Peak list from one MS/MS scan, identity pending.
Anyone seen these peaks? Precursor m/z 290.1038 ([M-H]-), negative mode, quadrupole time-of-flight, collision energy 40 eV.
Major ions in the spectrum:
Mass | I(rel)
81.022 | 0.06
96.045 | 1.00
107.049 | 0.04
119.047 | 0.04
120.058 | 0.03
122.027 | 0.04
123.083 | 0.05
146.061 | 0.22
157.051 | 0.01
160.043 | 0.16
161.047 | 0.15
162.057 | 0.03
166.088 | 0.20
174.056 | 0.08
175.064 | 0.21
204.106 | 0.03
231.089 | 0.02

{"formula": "C15H17NO5", "smiles": "C(=O)(NCc1ccc(C(=O)O)o1)c1cc(C(C)C)oc1C", "name": "5-({[2-methyl-5-(propan-2-yl)furan-3-yl]formamido}methyl)furan-2-carboxylic acid"}
